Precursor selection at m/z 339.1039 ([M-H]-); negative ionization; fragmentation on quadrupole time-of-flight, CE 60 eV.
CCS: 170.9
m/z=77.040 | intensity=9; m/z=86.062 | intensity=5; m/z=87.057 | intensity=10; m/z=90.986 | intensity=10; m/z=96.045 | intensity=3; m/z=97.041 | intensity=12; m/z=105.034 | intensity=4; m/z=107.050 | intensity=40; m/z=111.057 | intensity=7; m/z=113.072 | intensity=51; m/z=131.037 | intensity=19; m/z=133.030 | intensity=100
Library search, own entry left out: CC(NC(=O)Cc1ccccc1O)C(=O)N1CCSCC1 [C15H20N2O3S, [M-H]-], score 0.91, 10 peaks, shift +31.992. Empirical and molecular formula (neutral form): C15H20N2O5S. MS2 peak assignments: 133.030 C8H5O2-; 113.072 C5H9N2O-; 111.057 C5H7N2O-; 107.050 C7H7O-; 97.041 C4H5N2O-; 90.986 C2H3O2S-; 87.057 C3H7N2O-; 77.040 C6H5-. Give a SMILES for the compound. CC(NC(=O)Cc1ccccc1O)C(=O)N1CCS(=O)(=O)CC1.
